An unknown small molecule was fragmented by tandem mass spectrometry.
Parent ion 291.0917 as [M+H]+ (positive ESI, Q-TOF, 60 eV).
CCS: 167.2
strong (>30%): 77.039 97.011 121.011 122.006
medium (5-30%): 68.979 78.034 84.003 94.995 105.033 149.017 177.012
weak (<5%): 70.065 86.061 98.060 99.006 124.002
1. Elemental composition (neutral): C13H14N4O2S
2. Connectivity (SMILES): NC(=O)C1CCN(C(=O)c2cc(-c3cccs3)[nH]n2)C1
